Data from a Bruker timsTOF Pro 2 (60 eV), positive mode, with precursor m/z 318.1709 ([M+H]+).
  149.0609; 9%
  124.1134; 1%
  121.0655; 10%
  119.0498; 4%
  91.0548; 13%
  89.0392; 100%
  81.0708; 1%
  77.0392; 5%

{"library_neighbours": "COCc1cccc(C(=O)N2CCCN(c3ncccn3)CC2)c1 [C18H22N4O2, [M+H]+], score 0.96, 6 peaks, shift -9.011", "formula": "C18H23NO4", "diagnostic_ions": "91.0548 = benzyl/tropylium, 77.0392 = phenyl", "rdbe": "8", "groups": "carboxylic acid, amide, methoxy, benzene ring, pyrrolidine", "smiles": "COCc1cccc(C(=O)N2C(C(=O)O)CC3CCCCC32)c1", "name": "1-[3-(methoxymethyl)benzoyl]-octahydro-1H-indole-2-carboxylic acid"}
